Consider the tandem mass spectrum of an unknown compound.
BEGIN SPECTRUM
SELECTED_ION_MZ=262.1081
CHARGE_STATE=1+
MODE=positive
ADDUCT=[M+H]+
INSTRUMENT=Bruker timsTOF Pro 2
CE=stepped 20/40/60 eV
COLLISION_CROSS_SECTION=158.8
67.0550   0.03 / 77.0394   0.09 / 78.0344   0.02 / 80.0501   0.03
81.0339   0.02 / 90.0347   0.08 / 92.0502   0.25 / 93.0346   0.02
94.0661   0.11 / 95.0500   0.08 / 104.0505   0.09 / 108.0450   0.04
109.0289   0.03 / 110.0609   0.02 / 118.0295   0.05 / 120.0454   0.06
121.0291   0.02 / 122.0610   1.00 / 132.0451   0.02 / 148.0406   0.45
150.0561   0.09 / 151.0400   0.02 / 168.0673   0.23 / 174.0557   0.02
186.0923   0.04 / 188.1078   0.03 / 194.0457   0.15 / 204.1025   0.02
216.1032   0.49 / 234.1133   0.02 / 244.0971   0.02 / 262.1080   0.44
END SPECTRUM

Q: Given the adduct [M+H]+, what is the neutral mass? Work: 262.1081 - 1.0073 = 261.1008 Da.
18 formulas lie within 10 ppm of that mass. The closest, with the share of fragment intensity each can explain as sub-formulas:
C7H15N7O2S +0.1 ppm, 97%
C14H15NO4 +2.7 ppm, 100%
C7H12FN7O3 +8.6 ppm, 99%
Chosen: C14H15NO4. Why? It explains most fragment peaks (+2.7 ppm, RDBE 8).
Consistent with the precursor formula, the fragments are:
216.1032 C13H14NO2+, loss of formic acid (or H2O + CO) (CH2O2)
194.0457 C9H8NO4+, loss of C5H8
168.0673 C8H10NO3+, loss of C6H6O
148.0406 C8H6NO2+, loss of C6H10O2
122.0610 C7H8NO+, loss of C7H8O3
94.0661 C6H8N+, loss of C8H8O4
92.0502 C6H6N+, loss of C8H10O4
Annotated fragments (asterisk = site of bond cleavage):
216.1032 *COc1cccc(NC(=O)C2CC=CC2)c1
194.0457 *C(=O)Nc1cccc(OCC(=O)O)c1
168.0673 *Nc1cccc(OCC(=O)O)c1
122.0610 *COc1cccc(N*)c1
Final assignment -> 2-[3-(cyclopent-3-ene-1-amido)phenoxy]acetic acid, C14H15NO4, O=C(O)COc1cccc(NC(=O)C2CC=CC2)c1
